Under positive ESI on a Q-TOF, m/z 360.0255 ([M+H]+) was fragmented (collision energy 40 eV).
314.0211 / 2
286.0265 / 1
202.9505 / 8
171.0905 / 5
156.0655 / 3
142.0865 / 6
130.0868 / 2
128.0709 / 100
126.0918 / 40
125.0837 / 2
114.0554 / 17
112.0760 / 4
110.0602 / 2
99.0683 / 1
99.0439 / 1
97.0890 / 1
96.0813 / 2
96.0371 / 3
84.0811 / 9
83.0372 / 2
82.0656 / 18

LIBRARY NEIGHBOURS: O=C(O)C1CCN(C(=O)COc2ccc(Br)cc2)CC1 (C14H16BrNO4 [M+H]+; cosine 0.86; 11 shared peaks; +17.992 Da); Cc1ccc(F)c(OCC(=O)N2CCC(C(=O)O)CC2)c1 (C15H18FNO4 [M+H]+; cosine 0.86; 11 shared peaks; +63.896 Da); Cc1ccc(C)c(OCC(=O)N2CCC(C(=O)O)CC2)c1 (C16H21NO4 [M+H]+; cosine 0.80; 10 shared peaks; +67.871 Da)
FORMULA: C14H15BrFNO4
RDBE: 7
NAME: 1-[2-(4-bromo-2-fluorophenoxy)acetyl]piperidine-4-carboxylic acid
SMILES: O=C(O)C1CCN(C(=O)COc2ccc(Br)cc2F)CC1
